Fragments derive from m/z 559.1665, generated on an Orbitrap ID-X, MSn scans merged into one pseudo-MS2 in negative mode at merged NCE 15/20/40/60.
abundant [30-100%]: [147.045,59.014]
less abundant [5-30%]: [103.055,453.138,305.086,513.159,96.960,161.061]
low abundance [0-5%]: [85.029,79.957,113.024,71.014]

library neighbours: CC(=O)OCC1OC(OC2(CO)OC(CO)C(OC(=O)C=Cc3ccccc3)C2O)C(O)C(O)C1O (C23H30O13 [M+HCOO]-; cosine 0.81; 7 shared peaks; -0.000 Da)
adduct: [M+HCOO]-
formula: C23H30O13
fragments: 453.138 C21H25O11-; 305.086 C12H17O9-; 147.045 C9H7O2-; 103.055 C8H7-; 59.014 C2H3O2-
class: Cinnamic acids and derivatives / Cinnamic acid esters
smiles: CC(=O)OC1C(CO)OC(CO)(OC2OC(COC(=O)C=Cc3ccccc3)C(O)C(O)C2O)C1O
